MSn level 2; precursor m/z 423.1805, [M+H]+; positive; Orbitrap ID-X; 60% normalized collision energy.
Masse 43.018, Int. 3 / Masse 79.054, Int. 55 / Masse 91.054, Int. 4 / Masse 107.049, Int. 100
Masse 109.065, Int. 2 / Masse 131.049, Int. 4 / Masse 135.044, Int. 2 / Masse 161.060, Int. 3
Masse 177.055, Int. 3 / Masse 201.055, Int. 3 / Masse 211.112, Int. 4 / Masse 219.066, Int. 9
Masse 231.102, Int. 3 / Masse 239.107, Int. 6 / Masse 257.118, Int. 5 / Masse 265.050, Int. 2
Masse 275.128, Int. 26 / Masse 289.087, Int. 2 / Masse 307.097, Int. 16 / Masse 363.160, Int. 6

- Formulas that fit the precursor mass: C25H26O6 (+0.7 ppm), C17H24FN8O2P (-2.8 ppm), C20H27ClF4N2O (-3.7 ppm), C14H28F2N2O10 (+4.8 ppm); 91 CHNOPSFCl formulas within 5 ppm
- Assigned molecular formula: C25H26O6
- Interpreted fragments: 363.160 C23H23O4+; 307.097 C19H15O4+; 275.128 C16H19O4+; 219.066 C12H11O4+; 79.054 C6H7+
- What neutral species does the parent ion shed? C2H4O2 (acetic acid) to 363.160
- List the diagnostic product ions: 91.054 = benzyl/tropylium
- Compound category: Organoheterocyclic compounds > Benzopyrans > 1-benzopyrans
- Which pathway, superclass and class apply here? Shikimates and Phenylpropanoids; Coumarins; Pyranocoumarins
- Name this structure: 3-[(7S,8S)-5-hydroxy-2,2,7,8-tetramethyl-6-oxo-7,8-dihydropyrano[3,2-g]chromen-10-yl]-3-phenylpropanoic acid
- Which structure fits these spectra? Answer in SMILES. CC1Oc2c(c(O)c3c(c2C(CC(=O)O)c2ccccc2)OC(C)(C)C=C3)C(=O)C1C
- In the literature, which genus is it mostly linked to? Calophyllum
